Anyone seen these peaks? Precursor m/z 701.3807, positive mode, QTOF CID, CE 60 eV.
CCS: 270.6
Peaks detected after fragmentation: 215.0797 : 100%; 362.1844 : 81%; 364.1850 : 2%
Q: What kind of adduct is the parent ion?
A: [2M+Na]+
Q: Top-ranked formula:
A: C20H25N3O2
Q: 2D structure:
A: Cc1ccccc1C1CC1NC(=O)c1c(C)nc(C(C)(C)C)[nH]c1=O
